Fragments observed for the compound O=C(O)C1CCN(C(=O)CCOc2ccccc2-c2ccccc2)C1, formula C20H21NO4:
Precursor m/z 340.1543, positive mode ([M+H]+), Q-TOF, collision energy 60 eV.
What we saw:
70.0661 (100, C4H8N+), 96.0452 (39, C5H6NO+), 98.0607 (78, C5H8NO+), 152.0624 (40, C12H8+), 153.0703 (76, C12H9+), 154.0780 (29, C12H10+), 155.0858 (67, C12H11+), 165.0705 (64, C13H9+)
CCS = 180.7
